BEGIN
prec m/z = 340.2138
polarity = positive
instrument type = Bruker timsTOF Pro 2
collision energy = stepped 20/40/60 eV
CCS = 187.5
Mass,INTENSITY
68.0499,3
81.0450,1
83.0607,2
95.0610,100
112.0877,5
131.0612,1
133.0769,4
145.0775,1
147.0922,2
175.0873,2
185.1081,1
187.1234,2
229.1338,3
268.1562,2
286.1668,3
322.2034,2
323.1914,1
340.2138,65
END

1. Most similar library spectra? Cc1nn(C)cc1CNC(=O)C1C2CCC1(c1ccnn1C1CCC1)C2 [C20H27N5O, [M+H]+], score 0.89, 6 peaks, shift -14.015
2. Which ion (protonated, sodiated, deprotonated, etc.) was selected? [M+H]+
3. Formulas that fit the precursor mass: C19H25N5O (+1.8 ppm), C14H25F4N5 (+5.6 ppm), C16H29N5OS (-8.1 ppm); 22 CHNOPSFCl formulas within 10 ppm
4. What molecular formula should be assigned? C19H25N5O
5. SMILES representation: Cn1cnc(CNC(=O)C2C3CCC2(c2ccnn2C2CCC2)C3)c1
